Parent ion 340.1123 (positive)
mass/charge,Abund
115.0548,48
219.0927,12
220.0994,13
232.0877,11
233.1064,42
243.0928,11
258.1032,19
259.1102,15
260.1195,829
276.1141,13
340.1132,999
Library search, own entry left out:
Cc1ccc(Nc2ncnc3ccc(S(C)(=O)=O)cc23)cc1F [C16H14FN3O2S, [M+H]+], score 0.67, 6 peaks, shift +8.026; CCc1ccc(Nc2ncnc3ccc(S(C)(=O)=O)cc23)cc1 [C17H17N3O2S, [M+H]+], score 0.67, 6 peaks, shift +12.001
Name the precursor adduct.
[M+H]+
Monoisotopic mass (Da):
339.1041
Formula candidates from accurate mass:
C9H17F4N3O6 (-1.0 ppm), C18H17N3O2S (+2.6 ppm), C13H23FNO4PS (-5.7 ppm), C15H19Cl2N5 (+9.7 ppm); 75 CHNOPSFCl formulas within 10 ppm
Write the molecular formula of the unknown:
C18H17N3O2S
2D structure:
CS(=O)(=O)c1ccc2ncnc(Nc3ccc4c(c3)CCC4)c2c1
Instrument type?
Bruker timsTOF Pro 2
Collision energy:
stepped 20/40/60 eV
Collision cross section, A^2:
188.0
